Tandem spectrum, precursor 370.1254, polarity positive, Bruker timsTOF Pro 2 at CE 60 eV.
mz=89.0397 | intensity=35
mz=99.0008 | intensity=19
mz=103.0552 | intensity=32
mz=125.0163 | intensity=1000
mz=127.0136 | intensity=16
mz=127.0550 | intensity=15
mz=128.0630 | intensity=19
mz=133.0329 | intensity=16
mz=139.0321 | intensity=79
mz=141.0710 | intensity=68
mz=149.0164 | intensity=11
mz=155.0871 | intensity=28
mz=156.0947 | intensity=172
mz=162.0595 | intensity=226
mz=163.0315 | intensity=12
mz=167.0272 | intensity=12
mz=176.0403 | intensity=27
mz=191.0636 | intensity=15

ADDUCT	[M+H]+
FORMULA	C18H24ClNO3S
FRAGMENTS	162.0595 C6H12NO2S+; 156.0947 C12H12+; 125.0163 C7H6Cl+; 89.0397 C7H5+
DIAGNOSTIC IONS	125.0163 = chlorobenzyl
RDBE	7
GROUPS	amide, sulfone, benzene ring, pyrrolidine, aryl chloride
SMILES	O=S1(=O)CCC2CN(C(=O)CC(C)(C)Cc3ccc(Cl)cc3)CC21
